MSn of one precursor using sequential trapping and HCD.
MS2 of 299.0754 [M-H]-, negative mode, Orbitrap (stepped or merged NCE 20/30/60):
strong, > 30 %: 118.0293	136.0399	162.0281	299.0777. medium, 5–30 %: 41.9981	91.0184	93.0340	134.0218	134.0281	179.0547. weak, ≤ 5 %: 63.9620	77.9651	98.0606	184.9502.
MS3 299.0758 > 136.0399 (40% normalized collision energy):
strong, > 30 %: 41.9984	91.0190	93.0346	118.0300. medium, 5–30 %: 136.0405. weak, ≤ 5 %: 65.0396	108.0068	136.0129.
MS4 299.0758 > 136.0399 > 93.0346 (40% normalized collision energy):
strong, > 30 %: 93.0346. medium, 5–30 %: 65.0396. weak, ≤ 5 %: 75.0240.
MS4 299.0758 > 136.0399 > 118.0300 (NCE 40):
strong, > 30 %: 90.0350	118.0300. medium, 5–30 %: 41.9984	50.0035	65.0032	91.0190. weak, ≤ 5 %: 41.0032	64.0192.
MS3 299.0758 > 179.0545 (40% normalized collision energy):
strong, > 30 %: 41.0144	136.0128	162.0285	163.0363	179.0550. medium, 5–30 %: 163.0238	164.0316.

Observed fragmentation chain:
C12H10F3N4O2- -(C5H4F3N3)-> C7H6NO2- -(CHNO)-> C6H5O-
C12H10F3N4O2- -(C5H4F3N3)-> C7H6NO2- -(H2O)-> C7H4NO-
C12H10F3N4O2- -(C7H4O2)-> C5H6F3N4-
1. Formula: C12H11F3N4O2
2. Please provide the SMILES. CC(NC(=O)c1ccccc1O)c1nc(C(F)(F)F)n[nH]1
